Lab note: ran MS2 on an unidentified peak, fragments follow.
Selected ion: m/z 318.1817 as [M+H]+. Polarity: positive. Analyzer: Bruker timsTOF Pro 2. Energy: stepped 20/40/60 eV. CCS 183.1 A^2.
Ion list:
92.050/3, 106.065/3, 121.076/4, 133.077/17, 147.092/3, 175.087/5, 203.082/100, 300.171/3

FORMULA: C17H23N3O3
GROUPS: amide; lactam; alcohol; aniline nitrogen; benzene ring
SMILES: c12ccc(C(=O)NCC3CCCC3O)cc1NC(=O)CCN2C
